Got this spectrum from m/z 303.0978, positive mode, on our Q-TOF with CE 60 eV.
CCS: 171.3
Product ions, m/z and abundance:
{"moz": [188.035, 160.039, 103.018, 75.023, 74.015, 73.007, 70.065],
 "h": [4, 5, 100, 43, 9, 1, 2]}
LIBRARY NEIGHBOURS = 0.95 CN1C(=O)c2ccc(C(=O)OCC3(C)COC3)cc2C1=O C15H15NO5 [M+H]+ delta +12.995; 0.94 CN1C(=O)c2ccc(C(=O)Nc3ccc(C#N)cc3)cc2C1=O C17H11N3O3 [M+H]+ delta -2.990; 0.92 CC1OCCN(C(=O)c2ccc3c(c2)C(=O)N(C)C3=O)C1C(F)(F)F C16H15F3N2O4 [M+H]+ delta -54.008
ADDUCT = [M+H]+
NEUTRAL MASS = 302.0903
FORMULA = C15H14N2O5
GROUPS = carboxylic acid; amide; imide; benzene ring; pyrrolidine
SMILES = CN1C(=O)c2ccc(C(=O)N3CCCC3C(=O)O)cc2C1=O
